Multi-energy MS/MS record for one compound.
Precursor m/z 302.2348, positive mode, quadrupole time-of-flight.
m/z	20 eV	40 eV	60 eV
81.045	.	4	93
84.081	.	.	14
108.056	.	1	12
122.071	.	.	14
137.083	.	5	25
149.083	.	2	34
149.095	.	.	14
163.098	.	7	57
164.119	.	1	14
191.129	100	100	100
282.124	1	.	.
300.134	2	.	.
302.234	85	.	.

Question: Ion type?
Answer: [M+H]+
Question: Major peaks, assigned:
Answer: 191.129 C10H15N4+; 164.119 C9H14N3+; 163.098 C8H11N4+; 149.095 C8H11N3+; 149.083 C7H9N4+; 137.083 C6H9N4+; 122.071 C6H8N3+; 108.056 C5H6N3+
Question: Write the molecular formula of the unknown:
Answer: C17H27N5
Question: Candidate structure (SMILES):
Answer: CNc1cc(N2CCCC2CNCC2CC=CCC2)ncn1
